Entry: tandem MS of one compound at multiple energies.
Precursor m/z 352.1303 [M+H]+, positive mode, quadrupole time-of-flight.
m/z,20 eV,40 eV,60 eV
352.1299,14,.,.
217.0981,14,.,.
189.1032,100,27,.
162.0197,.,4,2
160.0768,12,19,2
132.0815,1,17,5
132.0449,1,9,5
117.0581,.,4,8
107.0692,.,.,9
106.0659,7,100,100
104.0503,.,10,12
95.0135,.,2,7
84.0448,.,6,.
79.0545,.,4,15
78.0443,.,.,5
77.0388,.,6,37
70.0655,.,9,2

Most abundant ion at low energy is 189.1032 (C11H13N2O+); at high energy it is 106.0659 (C7H8N+).
1. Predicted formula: C19H17N3O4
2. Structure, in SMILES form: CN(C(=O)c1cc(-c2ccco2)on1)C1CCN(c2ccccc2)C1=O
3. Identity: 5-(furan-2-yl)-N-methyl-N-(2-oxo-1-phenylpyrrolidin-3-yl)-1,2-oxazole-3-carboxamide
